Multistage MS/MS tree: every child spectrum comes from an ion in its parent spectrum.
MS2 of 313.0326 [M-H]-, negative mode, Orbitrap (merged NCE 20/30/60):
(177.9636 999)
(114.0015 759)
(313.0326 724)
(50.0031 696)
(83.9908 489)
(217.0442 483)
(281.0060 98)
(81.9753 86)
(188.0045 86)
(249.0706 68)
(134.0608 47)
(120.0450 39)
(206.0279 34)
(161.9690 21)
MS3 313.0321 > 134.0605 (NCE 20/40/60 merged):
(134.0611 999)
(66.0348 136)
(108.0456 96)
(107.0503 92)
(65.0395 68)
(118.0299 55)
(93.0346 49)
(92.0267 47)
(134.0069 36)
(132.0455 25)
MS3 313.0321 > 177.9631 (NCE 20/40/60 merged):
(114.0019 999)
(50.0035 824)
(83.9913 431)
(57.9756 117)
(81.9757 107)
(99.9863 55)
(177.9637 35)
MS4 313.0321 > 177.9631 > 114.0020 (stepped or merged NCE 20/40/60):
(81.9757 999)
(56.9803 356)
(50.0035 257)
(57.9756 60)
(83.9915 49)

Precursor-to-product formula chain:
C12H13N2O4S2- -(C4H5NO3S2)-> C8H8NO-
C12H13N2O4S2- -(C8H9NO)-> C4H4NO3S2- -(O2S)-> C4H4NOS-
formula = C12H14N2O4S2
smiles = CCN(c1cccc(O)c1)S(=O)(=O)c1csnc1OC
